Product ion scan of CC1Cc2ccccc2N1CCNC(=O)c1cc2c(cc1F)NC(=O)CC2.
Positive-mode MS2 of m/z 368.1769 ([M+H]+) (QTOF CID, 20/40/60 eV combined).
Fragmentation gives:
      m/z         I       Ion
  235.088       999 C12H12FN2O2+
  192.046       729 C10H7FNO2+
  368.177       256 C21H23FN3O2+
  164.051        93  C9H7FNO+
  136.056        70   C8H7FN+
  150.035        40  C8H5FNO+
